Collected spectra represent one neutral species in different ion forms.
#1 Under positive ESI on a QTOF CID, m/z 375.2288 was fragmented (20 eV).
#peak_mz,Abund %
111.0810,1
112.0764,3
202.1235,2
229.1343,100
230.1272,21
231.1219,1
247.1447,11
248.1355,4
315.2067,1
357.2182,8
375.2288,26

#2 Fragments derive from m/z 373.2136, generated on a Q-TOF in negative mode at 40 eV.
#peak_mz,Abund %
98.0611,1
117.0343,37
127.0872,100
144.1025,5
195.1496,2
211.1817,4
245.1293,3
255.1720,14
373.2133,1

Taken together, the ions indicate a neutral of 374.2215 from 375.2288 as [M+H]+; 374.2209 from 373.2136 as [M-H]-.
Neutral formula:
C21H30N2O4
Write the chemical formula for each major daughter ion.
from the [M+H]+ precursor, 357.2182 C21H29N2O3+; 247.1447 C14H19N2O2+; 229.1343 C14H17N2O+; 112.0764 C6H10NO+
What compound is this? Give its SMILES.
CCC(CC)(CC(=O)O)NC(=O)C1CCCN(C(=O)Cc2ccccc2)C1
